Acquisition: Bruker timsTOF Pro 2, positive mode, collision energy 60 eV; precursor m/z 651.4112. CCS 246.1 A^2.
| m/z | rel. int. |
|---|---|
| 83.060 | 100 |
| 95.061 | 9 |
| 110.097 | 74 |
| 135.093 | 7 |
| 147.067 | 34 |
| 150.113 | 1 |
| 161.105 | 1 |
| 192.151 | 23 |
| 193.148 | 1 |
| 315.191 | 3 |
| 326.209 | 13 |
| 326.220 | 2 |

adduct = [2M+H]+
neutral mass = 325.2015
formula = C17H23N7
smiles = CN(CC1CCCN(C)C1c1cncn1C)c1cnc(C#N)cn1
name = 5-[methyl({[(2R,3S)-1-methyl-2-(1-methyl-1H-imidazol-5-yl)piperidin-3-yl]methyl})amino]pyrazine-2-carbonitrile
